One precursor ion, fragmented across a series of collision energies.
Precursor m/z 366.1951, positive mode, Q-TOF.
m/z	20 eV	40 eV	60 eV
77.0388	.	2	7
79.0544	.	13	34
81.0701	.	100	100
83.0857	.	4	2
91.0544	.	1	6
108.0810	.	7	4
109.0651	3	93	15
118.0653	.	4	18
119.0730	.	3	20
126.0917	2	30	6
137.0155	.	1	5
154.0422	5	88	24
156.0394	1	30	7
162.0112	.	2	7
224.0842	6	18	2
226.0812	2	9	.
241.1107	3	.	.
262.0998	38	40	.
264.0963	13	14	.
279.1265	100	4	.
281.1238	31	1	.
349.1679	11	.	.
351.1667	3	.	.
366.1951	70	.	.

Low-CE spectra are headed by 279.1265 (C15H20ClN2O+); high-CE spectra are headed by 81.0701 (C6H9+).
Question: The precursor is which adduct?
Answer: [M+H]+
Question: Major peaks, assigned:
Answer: 349.1679 C19H26ClN2O2+, 279.1265 C15H20ClN2O+, 262.0998 C15H17ClNO+, 224.0842 C12H15ClNO+, 154.0422 C8H9ClN+, 126.0917 C7H12NO+, 119.0730 C8H9N+, 118.0653 C8H8N+
Question: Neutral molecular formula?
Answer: C19H28ClN3O2
Question: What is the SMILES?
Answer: C1(C(=O)NCC(c2ccccc2Cl)N2CCOCC2)CCCC(N)C1
